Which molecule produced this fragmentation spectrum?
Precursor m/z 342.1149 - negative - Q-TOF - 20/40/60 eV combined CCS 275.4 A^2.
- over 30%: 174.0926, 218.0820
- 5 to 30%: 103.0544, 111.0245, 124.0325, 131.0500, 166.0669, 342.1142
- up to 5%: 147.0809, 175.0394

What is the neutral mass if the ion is [M-H]-? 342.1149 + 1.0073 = 343.1222 Da.
65 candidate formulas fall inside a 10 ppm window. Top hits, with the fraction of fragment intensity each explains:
C19H18FNO4 +0.6 ppm, 100%
C15H17N7OS +1.9 ppm, 100%
C22H17NO3 +3.9 ppm, 100%
C22H17NO3 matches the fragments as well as C19H18FNO4; still, the formula is C19H18FNO4 (+0.6 ppm, RDBE 11).
Candidate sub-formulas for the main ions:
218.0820 C12H12NO3-, loss of C7H5FO
174.0926 C11H12NO-, loss of C8H5FO3
166.0669 C9H9FNO-, loss of C10H8O3
131.0500 C9H7O-, loss of C10H10FNO3
111.0245 C9H3-, loss of C10H14FNO4
Give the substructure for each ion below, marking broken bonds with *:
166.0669 *N1CCOc2cccc(F)c2C1
Top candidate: 2-[3-(6-fluoro-2,3,4,5-tetrahydro-1,4-benzoxazepin-4-yl)-3-oxopropyl]benzoic acid, C19H18FNO4, SMILES O=C(O)c1ccccc1CCC(=O)N1CCOc2cccc(F)c2C1
